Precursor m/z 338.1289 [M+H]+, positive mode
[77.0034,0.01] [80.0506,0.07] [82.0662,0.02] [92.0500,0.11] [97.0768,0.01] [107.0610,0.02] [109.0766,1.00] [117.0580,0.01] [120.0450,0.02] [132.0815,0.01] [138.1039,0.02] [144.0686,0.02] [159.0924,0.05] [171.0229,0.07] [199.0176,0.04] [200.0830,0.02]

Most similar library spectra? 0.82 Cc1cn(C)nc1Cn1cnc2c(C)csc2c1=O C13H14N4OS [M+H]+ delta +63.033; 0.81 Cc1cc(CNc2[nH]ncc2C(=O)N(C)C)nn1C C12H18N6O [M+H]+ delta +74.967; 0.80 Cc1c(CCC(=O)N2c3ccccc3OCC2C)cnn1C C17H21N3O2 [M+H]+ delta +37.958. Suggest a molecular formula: C14H19N5O3S. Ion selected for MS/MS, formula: C14H20N5O3S+. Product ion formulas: 199.0176 C7H7N2O3S+, 109.0766 C6H9N2+, 92.0500 C6H6N+, 80.0506 C5H6N+. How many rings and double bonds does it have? 8. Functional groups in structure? amide, sulfonamide, pyridine, pyrazole. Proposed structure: Cc1ncc(S(N)(=O)=O)cc1C(=O)N(C)Cc1cnn(C)c1C. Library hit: N-[(1,5-dimethyl-1H-pyrazol-4-yl)methyl]-N,2-dimethyl-5-sulfamoylpyridine-3-carboxamide. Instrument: Bruker timsTOF Pro 2. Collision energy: 60 eV. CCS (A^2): 169.3.
